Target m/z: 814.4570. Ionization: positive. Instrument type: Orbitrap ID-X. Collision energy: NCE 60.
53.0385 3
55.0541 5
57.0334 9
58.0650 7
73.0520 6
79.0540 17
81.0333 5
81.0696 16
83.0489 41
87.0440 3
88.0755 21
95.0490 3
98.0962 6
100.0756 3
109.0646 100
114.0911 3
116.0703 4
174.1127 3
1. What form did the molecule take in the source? [M+H]+
2. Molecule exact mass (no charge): 813.4511
3. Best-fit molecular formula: C41H67NO15
4. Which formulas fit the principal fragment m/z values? 109.0646 C7H9O+; 88.0755 C4H10NO+; 83.0489 C5H7O+
5. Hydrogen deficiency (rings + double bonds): 9
6. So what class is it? Organooxygen compounds / Carbohydrates and carbohydrate conjugates
7. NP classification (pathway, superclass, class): Polyketides; Macrolides
8. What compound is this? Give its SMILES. CCC(=O)OC1CC(=O)OC(C)CC=CC=CC(O)C(C)CC(CC=O)C(OC2OC(C)C(OC3CC(C)(O)C(OC(=O)CC)C(C)O3)C(N(C)C)C2O)C1OC
9. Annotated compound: Midecamycin
